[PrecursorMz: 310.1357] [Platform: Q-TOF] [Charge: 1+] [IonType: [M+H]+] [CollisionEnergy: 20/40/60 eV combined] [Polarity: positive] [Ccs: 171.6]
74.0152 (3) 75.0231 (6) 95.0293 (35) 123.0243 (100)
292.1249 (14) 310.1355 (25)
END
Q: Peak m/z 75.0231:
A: C6H3+
Q: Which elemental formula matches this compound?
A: C18H16FN3O
Q: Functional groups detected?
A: amide; benzene ring; pyrazole; aryl fluoride
Q: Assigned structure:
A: Cc1ccc(-n2cc(C)cn2)c(NC(=O)c2ccccc2F)c1
Q: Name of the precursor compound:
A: 2-fluoro-N-[5-methyl-2-(4-methyl-1H-pyrazol-1-yl)phenyl]benzamide
